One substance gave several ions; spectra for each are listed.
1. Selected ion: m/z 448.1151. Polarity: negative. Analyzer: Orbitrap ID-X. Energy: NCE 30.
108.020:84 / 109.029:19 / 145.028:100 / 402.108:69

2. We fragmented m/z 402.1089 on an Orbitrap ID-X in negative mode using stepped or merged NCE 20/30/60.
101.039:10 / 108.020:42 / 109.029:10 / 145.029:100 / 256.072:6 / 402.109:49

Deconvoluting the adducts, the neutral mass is 403.1169 from 448.1151 as [M+HCOO]-; 403.1162 from 402.1089 as [M-H]-.
Formula:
C22H17N3O5
Label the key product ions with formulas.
from the [M-H]- precursor, 256.072 C13H10N3O3-; 145.029 C9H5O2-; 109.029 C6H5O2-; 108.020 C4H2N3O-; 101.039 C8H5-
Best-matching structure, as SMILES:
O=c1cc(C(=O)Nc2cnn(CC3COc4ccccc4O3)c2)oc2ccccc12
